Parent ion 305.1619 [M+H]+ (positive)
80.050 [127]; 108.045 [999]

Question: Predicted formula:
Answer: C15H20N4O3
Question: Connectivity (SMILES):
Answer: Cc1noc(C2CC(O)C(CNC(=O)c3ccn(C)c3)C2)n1
Question: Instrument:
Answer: Bruker timsTOF Pro 2
Question: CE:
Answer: 60 eV
Question: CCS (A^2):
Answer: 177.4
